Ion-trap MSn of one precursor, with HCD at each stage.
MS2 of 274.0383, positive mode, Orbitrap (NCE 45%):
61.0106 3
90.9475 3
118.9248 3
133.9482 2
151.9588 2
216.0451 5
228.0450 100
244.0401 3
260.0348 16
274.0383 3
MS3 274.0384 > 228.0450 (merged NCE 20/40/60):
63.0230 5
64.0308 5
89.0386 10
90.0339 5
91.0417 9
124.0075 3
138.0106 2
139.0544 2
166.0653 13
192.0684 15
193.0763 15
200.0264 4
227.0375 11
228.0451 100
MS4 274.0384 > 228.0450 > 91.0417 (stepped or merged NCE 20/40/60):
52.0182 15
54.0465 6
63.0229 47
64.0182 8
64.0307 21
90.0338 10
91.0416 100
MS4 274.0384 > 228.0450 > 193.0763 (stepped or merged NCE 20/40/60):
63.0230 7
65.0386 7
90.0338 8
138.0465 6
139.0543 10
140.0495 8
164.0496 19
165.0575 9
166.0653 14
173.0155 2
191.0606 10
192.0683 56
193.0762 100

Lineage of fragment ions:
C13H9ClN3O2+ -(NO2)-> C13H9ClN2+ -(Cl)-> C13H9N2+
- Adduct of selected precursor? [M+H]+
- Identify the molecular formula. C13H8ClN3O2
- Inferred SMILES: O=[N+]([O-])c1ccc2nc(-c3ccc(Cl)cc3)[nH]c2c1
